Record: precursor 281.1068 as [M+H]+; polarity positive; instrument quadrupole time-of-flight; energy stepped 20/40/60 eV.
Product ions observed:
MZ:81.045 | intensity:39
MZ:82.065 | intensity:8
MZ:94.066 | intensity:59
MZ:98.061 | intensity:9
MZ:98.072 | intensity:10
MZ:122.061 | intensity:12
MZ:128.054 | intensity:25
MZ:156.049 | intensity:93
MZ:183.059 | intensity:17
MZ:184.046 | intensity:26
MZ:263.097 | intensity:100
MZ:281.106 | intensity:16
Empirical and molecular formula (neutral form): C12H16N4O2S. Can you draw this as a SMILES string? CC12CCC(=O)N1C(C(=O)NCc1cc[nH]n1)CS2.
